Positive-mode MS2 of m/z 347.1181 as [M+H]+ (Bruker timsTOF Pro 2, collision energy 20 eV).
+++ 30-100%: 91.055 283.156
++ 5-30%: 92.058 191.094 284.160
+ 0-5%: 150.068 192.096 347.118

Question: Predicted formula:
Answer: C16H18N4O3S
Question: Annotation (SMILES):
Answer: O=C(c1cnccn1)N1CCN(S(=O)(=O)Cc2ccccc2)CC1
